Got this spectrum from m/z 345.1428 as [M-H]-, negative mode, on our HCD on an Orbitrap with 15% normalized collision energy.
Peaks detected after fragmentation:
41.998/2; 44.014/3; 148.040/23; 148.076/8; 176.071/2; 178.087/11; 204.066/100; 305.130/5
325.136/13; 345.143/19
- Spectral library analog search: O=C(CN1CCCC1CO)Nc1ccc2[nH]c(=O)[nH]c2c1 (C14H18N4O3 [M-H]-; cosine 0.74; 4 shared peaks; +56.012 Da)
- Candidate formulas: C10H23FN4O8 (+0.2 ppm), C22H22N2S (-0.8 ppm), C16H21F3N2O3 (-1.0 ppm); 33 CHNOPSFCl formulas within 5 ppm
- Elemental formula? C16H21F3N2O3
- Which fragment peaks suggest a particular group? 41.998 = cyanate
- Proposed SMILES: CC(C)C(NC(=O)NC1c2ccccc2OCC1CO)C(F)(F)F
